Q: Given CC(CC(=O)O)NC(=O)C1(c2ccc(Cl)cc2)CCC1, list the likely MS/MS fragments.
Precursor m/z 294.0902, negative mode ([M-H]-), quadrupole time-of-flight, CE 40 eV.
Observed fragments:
strong (>30%): 165.0467
medium (5-30%): 85.0279 129.0701 208.0546
weak (<5%): 137.0148 180.0210
Ion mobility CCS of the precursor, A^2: 245.2
